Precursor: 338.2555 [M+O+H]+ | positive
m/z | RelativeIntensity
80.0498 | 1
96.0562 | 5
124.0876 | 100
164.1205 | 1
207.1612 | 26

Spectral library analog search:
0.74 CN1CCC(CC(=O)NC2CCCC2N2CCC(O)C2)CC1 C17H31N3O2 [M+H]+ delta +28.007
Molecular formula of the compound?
C17H31N5O
Label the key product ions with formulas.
207.1612 C11H19N4+, 124.0876 C6H10N3+, 96.0562 C4H6N3+
Compound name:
4-({1-[(2-ethyl-5-methyl-2H-1,2,3-triazol-4-yl)methyl]pyrrolidin-2-yl}methyl)-2,6-dimethylmorpholine
Structure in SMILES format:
CCn1nc(C)c(CN2CCCC2CN2CC(C)OC(C)C2)n1
Instrument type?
Bruker timsTOF Pro 2
Collision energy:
40 eV
CCS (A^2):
176.5
